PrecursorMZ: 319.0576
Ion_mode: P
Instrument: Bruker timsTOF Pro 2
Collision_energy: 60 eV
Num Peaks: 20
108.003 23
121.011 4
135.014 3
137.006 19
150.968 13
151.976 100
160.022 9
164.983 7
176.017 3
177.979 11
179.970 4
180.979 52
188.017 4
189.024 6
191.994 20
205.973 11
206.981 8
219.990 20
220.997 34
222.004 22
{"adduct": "[M+H]+", "formula": "C15H14N2O2S2", "smiles": "C=CCNC(=O)COc1cc2sc(C)nc2c2sccc12"}
